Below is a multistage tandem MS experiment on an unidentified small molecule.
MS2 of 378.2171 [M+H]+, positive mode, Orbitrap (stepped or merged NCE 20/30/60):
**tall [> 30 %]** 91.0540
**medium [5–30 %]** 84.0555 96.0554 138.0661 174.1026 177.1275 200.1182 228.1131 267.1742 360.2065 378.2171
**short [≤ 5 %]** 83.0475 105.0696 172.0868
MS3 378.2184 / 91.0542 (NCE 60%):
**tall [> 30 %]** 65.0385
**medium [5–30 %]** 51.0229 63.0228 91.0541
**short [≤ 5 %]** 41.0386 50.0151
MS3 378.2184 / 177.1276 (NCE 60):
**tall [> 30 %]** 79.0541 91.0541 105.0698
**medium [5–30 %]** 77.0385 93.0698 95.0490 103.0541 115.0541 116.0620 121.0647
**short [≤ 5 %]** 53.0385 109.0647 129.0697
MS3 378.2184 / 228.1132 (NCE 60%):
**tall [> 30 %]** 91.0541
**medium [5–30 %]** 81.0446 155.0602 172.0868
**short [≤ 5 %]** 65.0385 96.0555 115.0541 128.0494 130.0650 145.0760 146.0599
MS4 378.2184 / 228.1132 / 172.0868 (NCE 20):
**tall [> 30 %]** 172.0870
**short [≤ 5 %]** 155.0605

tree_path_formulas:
C23H28N3O2+, minus C16H21N3O2 gives C7H7+
C23H28N3O2+, minus C11H11N3O gives C12H17O+
C23H28N3O2+, minus C10H14O gives C13H14N3O+, minus C3H4O gives C10H10N3+
formula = C23H27N3O2
smiles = Cc1ccc(C(C)C)c(OC(C)C(=O)Nc2ccnn2Cc2ccccc2)c1
